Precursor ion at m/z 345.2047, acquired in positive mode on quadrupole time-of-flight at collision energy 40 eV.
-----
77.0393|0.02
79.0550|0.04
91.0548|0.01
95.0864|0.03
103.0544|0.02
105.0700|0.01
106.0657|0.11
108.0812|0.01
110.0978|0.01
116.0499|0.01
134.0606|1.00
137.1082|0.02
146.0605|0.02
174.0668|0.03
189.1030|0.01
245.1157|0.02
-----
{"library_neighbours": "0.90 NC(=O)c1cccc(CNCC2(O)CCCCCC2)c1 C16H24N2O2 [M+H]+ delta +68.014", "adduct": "[M+H]+", "candidate_formulas": "C11H26F2N6O4 (-2.7 ppm), C17H24N6O2 (+3.9 ppm), C13H29FN2O7 (+4.5 ppm); 36 CHNOPSFCl formulas within 10 ppm", "formula": "C17H24N6O2", "fragments": "134.0606 C8H8NO+; 106.0657 C7H8N+; 79.0550 C6H7+", "rdbe": "9", "groups": "amide, methoxy, benzene ring", "name": "3-{[5-(4-methoxy-4-methylazepan-1-yl)-1H-1,2,3,4-tetrazol-1-yl]methyl}benzamide", "smiles": "COC1(C)CCCN(c2nnnn2Cc2cccc(C(N)=O)c2)CC1"}
